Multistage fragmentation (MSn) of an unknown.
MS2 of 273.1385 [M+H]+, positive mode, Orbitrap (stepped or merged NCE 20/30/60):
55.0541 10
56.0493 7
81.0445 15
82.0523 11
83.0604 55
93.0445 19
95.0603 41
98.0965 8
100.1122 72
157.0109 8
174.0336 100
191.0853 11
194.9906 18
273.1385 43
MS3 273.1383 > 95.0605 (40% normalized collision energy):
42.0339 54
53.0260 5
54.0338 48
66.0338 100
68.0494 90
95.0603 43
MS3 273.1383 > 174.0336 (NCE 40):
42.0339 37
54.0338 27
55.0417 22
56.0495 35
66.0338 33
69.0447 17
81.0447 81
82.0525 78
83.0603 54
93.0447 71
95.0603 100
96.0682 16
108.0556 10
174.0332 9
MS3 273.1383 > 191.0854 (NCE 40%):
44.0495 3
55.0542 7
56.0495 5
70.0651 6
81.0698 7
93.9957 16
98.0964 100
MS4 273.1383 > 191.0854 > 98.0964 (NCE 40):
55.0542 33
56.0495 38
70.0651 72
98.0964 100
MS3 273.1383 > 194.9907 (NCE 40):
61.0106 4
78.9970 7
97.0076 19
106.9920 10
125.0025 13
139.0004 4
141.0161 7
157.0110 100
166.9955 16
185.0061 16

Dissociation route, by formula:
C11H21N4O2S+ -(C6H14N2O2S)-> C5H7N2+
C11H21N4O2S+ -(C6H13N)-> C5H8N3O2S+
C11H21N4O2S+ -(C4H6N2)-> C7H15N2O2S+ -(CH3NO2S)-> C6H12N+
{"formula": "C11H20N4O2S", "smiles": "Cc1[nH]ncc1CNS(=O)(=O)N1CCCCC1C"}
